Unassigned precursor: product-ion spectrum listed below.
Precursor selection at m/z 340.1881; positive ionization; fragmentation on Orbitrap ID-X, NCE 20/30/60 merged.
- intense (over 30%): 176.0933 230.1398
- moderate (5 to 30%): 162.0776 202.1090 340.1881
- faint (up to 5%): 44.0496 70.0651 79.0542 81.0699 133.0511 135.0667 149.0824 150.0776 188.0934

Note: [M+H]+ assumed; M = 340.1881 - 1.0073 = 339.1808 Da.
Considering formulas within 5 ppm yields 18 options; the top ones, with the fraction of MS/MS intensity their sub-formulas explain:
C17H21N7O +0.2 ppm, 100%
C14H22FN7O2 -3.2 ppm, 100%
C15H26N5O2P -4.7 ppm, 100%
Result: C17H21N7O (+0.2 ppm, RDBE 11). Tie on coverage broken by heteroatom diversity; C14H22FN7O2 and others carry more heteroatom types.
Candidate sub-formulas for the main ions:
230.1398 C12H16N5+, loss of C5H6N2O
202.1090 C10H12N5+, loss of C7H10N2O
176.0933 C8H10N5+, loss of C9H12N2O
162.0776 C7H8N5+, loss of C10H14N2O
81.0699 C6H9+, loss of C11H13N7O
Rough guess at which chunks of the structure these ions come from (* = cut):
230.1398 *CC1CCCN(c2ncnc3c2cnn3C)C1
Everything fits Cc1cnc(OCC2CCCN(c3ncnc4c3cnn4C)C2)nc1, a C17H21N7O molecule.
